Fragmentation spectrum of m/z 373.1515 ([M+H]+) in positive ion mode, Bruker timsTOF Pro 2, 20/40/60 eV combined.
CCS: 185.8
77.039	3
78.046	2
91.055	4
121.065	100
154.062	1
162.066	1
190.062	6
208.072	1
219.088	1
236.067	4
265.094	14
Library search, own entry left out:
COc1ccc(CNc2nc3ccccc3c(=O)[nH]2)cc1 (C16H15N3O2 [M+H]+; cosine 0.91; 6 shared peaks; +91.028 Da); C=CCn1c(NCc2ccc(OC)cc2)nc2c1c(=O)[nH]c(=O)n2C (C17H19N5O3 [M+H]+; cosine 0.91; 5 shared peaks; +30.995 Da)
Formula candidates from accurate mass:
C18H20N4O5 (+2.3 ppm), C21H25ClN2S (+4.1 ppm), C13H18F2N8O3 (-7.4 ppm), C14H30FN2O2PS2 (-7.6 ppm), C12H25ClN4O7 (+8.2 ppm); 98 CHNOPSFCl formulas within 10 ppm
Identify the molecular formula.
C18H20N4O5
Q: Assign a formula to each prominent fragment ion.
265.094 C11H13N4O4+; 190.062 C9H8N3O2+; 121.065 C8H9O+
What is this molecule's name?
2-(3-{1-[(4-methoxyphenyl)methyl]-5-oxopyrrolidine-3-amido}-1H-pyrazol-1-yl)acetic acid
Translate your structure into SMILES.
COc1ccc(CN2CC(C(=O)Nc3ccn(CC(=O)O)n3)CC2=O)cc1
